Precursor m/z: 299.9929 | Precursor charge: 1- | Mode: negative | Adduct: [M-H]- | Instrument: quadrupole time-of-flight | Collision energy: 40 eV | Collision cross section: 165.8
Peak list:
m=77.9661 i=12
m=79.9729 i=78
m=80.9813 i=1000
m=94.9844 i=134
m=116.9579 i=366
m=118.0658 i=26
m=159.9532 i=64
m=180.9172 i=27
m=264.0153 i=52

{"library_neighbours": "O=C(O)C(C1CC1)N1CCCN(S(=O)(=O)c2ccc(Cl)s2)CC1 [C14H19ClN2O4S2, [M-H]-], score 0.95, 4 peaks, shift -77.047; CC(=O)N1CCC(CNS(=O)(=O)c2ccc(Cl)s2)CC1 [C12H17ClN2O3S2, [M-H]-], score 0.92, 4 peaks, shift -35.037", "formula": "C12H12ClNO2S2", "rdbe": "7", "groups": "sulfonamide, benzene ring, thiophene, aryl chloride", "smiles": "O=S(=O)(NCCc1ccccc1)c1ccc(Cl)s1"}
